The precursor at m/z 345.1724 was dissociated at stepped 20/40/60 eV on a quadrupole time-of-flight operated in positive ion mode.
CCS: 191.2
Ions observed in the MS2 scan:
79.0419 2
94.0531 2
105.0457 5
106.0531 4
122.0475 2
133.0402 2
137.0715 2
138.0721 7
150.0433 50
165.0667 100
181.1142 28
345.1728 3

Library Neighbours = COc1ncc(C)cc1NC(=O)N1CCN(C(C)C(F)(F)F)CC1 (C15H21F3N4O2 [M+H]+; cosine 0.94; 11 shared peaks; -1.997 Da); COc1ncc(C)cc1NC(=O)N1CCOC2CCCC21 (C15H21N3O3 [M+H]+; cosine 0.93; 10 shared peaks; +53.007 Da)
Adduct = [M+H]+
Formula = C18H21FN4O2
Smiles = COc1ncc(C)cc1NC(=O)N1CCN(c2ccccc2F)CC1
